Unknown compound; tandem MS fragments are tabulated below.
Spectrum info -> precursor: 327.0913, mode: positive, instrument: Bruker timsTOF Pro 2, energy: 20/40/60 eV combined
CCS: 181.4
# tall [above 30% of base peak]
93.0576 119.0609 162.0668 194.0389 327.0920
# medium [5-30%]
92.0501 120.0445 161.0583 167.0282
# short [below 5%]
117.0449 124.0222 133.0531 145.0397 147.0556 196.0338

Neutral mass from [M+H]+: 327.0913 - 1.0073 = 326.0840 Da.
formula_candidates=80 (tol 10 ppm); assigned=C16H14N4O2S; error=+0.8 ppm; rdbe=12
Explaining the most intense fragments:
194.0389 C8H8N3OS+, loss of C8H7NO
120.0445 C7H6NO+, loss of C9H9N3OS
119.0609 C7H7N2+, loss of C9H8N2O2S
93.0576 C6H7N+, loss of C10H8N3O2S
92.0501 C6H6N+, loss of C10H9N3O2S
Each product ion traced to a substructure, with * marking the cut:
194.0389 *Nc1nc(-c2ccc(O*)cc2)ns1
120.0445 *C(=O)c1ccc(C)nc1
93.0576 *c1ccc(C)nc1
92.0501 *c1ccc(C)nc1
Spectrum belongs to N-[3-(4-methoxyphenyl)-1,2,4-thiadiazol-5-yl]-6-methylpyridine-3-carboxamide (C16H14N4O2S); structure given as COc1ccc(-c2nsc(NC(=O)c3ccc(C)nc3)n2)cc1.
Some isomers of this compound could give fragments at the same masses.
